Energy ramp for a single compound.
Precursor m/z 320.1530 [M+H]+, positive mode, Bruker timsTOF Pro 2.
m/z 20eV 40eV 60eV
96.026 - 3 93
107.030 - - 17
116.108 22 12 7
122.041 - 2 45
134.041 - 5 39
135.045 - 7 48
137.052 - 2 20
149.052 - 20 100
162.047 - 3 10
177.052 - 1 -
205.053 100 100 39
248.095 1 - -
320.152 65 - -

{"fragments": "205.053 C9H6FN4O+, 116.108 C6H14NO+, 96.026 C5H3FN+", "formula": "C15H18FN5O2", "smiles": "CCC1COCCN1C(=O)Nc1ccn(-c2ncccc2F)n1"}
